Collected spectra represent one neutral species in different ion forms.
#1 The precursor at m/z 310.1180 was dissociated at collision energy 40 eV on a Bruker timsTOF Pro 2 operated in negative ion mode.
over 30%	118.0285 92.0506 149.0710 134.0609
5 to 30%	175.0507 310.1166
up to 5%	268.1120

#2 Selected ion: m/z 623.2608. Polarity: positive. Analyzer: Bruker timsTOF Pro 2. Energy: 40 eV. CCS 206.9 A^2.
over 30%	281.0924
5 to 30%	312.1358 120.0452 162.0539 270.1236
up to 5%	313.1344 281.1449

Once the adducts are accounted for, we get 311.1253 from 310.1180 as [M-H]-; 311.1268 from 623.2608 as [2M+H]+.
Formula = C17H17N3O3
Fragments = from the [2M+H]+ precursor, 312.1358 C17H18N3O3+, 281.0924 C16H13N2O3+, 270.1236 C15H16N3O2+, 162.0539 C9H8NO2+, 120.0452 C7H6NO+
Smiles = CNC(=O)c1ccc(NC(=O)c2ccc(NC(C)=O)cc2)cc1
